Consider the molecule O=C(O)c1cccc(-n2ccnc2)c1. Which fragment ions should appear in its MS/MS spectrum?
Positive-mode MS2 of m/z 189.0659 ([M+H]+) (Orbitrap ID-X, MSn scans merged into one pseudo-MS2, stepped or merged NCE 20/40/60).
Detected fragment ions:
ABUNDANT [over 30%]: 189.066 [C10H9N2O2+]	91.054
LESS ABUNDANT [5 to 30%]: 143.060 [C9H7N2+]	117.057	104.049	65.038
LOW ABUNDANCE [up to 5%]: 148.039	145.076 [C9H9N2+]	134.060	118.065	116.049	42.034
